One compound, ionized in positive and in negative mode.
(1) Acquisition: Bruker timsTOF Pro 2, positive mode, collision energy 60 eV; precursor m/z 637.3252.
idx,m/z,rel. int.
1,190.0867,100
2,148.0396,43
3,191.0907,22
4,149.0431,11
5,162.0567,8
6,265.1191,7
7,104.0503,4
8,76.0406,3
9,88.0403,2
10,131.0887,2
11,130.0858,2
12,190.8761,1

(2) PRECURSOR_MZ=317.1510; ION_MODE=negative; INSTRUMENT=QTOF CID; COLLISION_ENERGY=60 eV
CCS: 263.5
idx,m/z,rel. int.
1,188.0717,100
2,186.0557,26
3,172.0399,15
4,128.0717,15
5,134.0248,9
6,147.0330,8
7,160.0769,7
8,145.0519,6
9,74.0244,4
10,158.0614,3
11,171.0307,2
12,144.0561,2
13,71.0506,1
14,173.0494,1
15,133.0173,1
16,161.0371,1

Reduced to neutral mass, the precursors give 318.1590 from 637.3252 as [2M+H]+, 318.1583 from 317.1510 as [M-H]-.
Empirical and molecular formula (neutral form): C17H22N2O4. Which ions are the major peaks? from the [M-H]- precursor, 188.0717 C11H10NO2-, 186.0557 C11H8NO2-, 172.0399 C10H6NO2-, 134.0248 C7H4NO2-, 128.0717 C6H10NO2-. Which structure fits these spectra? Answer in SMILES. C1(COCC(=O)NC(c2ccc3[nH]c(=O)oc3c2)C(C)C)CC1. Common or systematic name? 2-(cyclopropylmethoxy)-N-[2-methyl-1-(2-oxo-2,3-dihydro-1,3-benzoxazol-6-yl)propyl]acetamide.
